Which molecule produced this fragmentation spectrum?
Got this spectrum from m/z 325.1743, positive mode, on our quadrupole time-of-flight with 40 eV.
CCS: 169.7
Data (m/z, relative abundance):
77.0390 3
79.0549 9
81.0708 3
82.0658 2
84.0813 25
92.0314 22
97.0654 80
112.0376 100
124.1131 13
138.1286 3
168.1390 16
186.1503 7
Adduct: [M+H]+
Formula: C14H23F3N2O3
Smiles: CC1(C)CN(C(=O)CNCC(F)(F)F)CC2(CCCOC2)O1
Name: 1-{2,2-dimethyl-1,8-dioxa-4-azaspiro[5.5]undecan-4-yl}-2-[(2,2,2-trifluoroethyl)amino]ethan-1-one
